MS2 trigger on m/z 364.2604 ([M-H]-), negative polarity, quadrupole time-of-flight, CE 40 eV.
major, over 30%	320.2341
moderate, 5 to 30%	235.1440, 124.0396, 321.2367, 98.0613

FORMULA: C20H35N3O3
PRECURSOR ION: C20H34N3O3-
RDBE: 5
SMILES: CC(O)C(NC(=O)C1CC1)C(=O)NCC1(N2CCCCC2)CCCCC1
